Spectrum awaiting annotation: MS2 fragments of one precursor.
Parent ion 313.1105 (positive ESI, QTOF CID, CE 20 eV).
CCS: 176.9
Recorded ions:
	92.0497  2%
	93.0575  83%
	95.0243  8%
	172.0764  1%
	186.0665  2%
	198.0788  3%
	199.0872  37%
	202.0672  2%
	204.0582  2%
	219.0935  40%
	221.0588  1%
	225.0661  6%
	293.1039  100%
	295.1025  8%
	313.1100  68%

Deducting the [M+H]+ adduct from the precursor gives 313.1105 - 1.0073 = 312.1032 Da.
51 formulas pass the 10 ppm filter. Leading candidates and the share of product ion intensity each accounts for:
C13H14F2N4O3 -0.6 ppm, 98%
C8H15ClF2N8O +2.2 ppm, 98%
C14H18FN2O3P -2.2 ppm, 98%
C16H13FN4O2 +3.1 ppm, 100%
C8H17FN6O4S +5.2 ppm, 98%
Most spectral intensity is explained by C16H13FN4O2; it sits at +3.1 ppm with RDBE 12.
The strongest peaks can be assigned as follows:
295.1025 C16H12FN4O+, loss of water (H2O)
293.1039 C16H13N4O2+, loss of hydrogen fluoride (FH)
225.0661 C13H9N2O2+, loss of C3H5FN2
219.0935 C12H12FN2O+, loss of C4H2N2O
198.0788 C12H10N2O+, loss of C4H4FN2O
95.0243 C4H3N2O+, loss of C12H11FN2O
Best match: N-{3-fluoro-4-[(pyridin-2-yl)methoxy]phenyl}-1H-pyrazole-3-carboxamide (C16H13FN4O2), SMILES O=C(Nc1ccc(OCc2ccccn2)c(F)c1)c1cc[nH]n1
